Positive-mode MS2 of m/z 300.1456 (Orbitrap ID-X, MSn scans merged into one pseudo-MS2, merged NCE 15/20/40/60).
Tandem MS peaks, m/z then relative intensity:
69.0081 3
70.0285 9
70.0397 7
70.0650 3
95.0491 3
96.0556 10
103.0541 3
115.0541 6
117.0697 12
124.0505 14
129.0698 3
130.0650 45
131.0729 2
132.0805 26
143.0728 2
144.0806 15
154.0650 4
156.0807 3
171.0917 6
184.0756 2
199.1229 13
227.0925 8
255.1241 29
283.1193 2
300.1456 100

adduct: [M+H]+
formula: C15H17N5O2
smiles: CCn1nncc1C(=O)N1Cc2ccccc2CC1C(N)=O
